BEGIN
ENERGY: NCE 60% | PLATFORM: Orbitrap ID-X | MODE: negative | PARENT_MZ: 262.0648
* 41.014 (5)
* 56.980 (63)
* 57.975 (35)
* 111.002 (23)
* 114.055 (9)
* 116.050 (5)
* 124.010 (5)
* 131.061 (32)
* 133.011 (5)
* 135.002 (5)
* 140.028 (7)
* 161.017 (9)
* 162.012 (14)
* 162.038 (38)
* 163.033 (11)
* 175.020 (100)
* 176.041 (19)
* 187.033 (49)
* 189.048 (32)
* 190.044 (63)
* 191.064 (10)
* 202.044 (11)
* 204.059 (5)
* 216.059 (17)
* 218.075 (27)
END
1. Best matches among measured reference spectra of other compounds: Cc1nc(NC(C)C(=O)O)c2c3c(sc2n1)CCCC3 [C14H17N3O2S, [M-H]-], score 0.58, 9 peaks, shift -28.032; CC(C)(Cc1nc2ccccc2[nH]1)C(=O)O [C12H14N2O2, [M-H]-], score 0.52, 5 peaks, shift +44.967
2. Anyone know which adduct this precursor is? [M-H]-
3. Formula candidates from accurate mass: C7H14ClN7S (+0.3 ppm), C6H16Cl2FN5O (+1.8 ppm), C12H13N3O2S (-2.9 ppm), C6H12F3N3O5 (-3.2 ppm), C13H14NO3P (+3.6 ppm); 14 CHNOPSFCl formulas within 5 ppm
4. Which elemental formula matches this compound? C12H13N3O2S
5. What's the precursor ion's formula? C12H12N3O2S-
6. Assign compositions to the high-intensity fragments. 218.075 C11H12N3S-; 216.059 C11H10N3S-; 190.044 C9H8N3S-; 189.048 C10H9N2S-; 187.033 C10H7N2S-; 176.041 C9H8N2S-; 175.020 C8H5N3S-; 162.012 C7H4N3S-
7. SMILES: O=C(O)CNc1ncnc2sc3c(c12)CCCC3
